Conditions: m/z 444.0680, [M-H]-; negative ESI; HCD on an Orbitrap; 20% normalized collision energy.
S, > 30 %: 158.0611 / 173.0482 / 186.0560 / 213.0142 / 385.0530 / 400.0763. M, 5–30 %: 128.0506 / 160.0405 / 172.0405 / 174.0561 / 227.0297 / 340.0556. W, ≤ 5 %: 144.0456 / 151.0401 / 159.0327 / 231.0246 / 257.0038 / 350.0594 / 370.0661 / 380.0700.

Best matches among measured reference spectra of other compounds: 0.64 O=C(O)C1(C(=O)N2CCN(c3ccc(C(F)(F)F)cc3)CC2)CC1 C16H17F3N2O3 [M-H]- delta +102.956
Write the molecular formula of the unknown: C20H13F6NO4
Report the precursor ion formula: C20H12F6NO4-
Formula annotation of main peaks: 400.0763 C19H12F6NO2-, 213.0142 C8H3F6-, 186.0560 C11H8NO2-, 173.0482 C10H7NO2-, 158.0611 C10H8NO-
Translate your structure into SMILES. COc1cc(C=C(C#N)C(=O)O)ccc1OCc1ccc(C(F)(F)F)cc1C(F)(F)F
Q: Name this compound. PROTAC ERRalpha ligand 2
